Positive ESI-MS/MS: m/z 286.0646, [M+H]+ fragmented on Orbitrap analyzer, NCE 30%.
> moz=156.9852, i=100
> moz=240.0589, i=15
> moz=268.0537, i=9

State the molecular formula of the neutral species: C13H13ClFNO3
Assigned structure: O=C(O)C1CCCN(C(=O)c2cc(Cl)ccc2F)C1
